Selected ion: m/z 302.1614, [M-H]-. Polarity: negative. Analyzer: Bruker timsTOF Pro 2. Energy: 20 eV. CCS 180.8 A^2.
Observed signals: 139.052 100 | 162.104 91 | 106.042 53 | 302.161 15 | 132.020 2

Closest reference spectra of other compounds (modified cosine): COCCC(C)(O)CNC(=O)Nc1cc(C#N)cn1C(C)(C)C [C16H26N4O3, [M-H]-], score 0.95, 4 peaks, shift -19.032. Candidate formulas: C12H25ClF3N3 (-0.8 ppm), C15H21N5O2 (-2.8 ppm), C14H26ClN3O2 (-8.8 ppm); 15 CHNOPSFCl formulas within 10 ppm. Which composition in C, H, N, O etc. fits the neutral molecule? C15H21N5O2. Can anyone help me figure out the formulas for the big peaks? 162.104 C9H12N3-; 139.052 C6H7N2O2-; 106.042 C5H4N3-. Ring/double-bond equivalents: 8. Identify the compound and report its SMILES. CC(C)(C)n1cc(C#N)cc1NC(=O)NCC1CCC(=O)N1.
